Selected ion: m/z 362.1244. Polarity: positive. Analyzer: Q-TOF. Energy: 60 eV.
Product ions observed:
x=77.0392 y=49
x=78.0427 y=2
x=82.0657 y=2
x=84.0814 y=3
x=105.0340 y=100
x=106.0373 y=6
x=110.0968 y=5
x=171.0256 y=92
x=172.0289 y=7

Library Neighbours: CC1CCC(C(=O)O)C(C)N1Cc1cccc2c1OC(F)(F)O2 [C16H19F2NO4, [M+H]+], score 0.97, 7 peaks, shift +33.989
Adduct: [M+H]+
Neutral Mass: 361.1159
Candidate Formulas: C14H16ClN9O (+1.4 ppm), C13H29Cl2N3S2 (-2.4 ppm), C16H21F2NO4S (+3.3 ppm), C12H26ClFN3O2PS (+4.2 ppm), C9H16ClF4N9 (+5.0 ppm); 88 CHNOPSFCl formulas within 10 ppm
Formula: C16H21F2NO4S
Fragments: 171.0256 C8H5F2O2+, 110.0968 C7H12N+, 105.0340 C7H5O+
Rdbe: 6
Smiles: CS(=O)(=O)CCC1CCCCN1Cc1cccc2c1OC(F)(F)O2
